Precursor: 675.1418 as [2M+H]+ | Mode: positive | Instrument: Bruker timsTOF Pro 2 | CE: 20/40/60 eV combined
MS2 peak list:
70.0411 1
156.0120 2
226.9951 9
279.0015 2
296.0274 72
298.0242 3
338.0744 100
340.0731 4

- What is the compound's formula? C13H15N5O2S2
- What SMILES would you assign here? c1cccc2c1S(=O)(=O)NC(CSc1nncn1C(C)C)=N2
